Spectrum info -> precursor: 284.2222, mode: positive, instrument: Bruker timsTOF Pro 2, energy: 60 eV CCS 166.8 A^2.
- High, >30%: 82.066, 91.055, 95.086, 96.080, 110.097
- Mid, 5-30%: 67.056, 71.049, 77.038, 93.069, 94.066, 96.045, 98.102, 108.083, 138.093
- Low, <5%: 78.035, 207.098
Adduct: [M+H]+
Formula: C16H29NO3
Smiles: C(O)C1CCCN(C(=O)C2CC(C)(C)OC2(C)C)C1C
